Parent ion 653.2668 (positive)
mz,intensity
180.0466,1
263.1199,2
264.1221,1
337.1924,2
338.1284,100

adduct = [2M+Na]+
formula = C17H18FN3O2
instrument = Bruker timsTOF Pro 2
collision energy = 40 eV
ccs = 262.7
